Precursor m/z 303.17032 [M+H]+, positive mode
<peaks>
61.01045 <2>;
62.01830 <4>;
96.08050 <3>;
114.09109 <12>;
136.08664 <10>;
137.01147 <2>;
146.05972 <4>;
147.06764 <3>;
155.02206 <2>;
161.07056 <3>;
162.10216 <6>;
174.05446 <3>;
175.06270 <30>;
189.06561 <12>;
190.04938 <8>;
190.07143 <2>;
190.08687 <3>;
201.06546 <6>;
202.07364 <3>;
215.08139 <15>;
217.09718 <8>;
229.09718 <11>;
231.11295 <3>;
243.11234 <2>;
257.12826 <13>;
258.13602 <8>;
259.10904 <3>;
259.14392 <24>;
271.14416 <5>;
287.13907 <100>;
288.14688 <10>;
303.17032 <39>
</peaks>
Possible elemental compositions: C17H22N2O3 (0.0 ppm), C12H25F3N2OS (-3.1 ppm), C12H22F4N2O2 (+4.3 ppm); 12 CHNOPSFCl formulas within 5 ppm
MolecularFormula: C17H22N2O3
Main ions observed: 287.13907 C16H19N2O3+; 259.14392 C15H19N2O2+; 175.06270 C10H9NO2+
Canonical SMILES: COc1cc2nccc(N3CCC(CO)CC3)c2cc1OC
Instrument: Orbitrap ID-X
Which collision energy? 60% (normalized)
